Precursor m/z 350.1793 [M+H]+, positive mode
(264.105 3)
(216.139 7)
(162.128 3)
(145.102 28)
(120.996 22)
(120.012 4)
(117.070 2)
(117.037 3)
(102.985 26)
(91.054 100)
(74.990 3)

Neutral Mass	349.1712
Candidate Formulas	C16H28FNO4S (-0.8 ppm), C19H27NO3S (+2.5 ppm), C11H24ClN9O2 (-6.1 ppm); 39 CHNOPSFCl formulas within 10 ppm
Formula	C19H27NO3S
Precursor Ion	C19H28NO3S+
Smiles	O=C(CCS(=O)(=O)C1CCCC1)NCC1(c2ccccc2)CCC1
Name	3-(cyclopentanesulfonyl)-N-[(1-phenylcyclobutyl)methyl]propanamide
Instrument	Bruker timsTOF Pro 2
Collision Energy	40 eV
Ccs	186.8
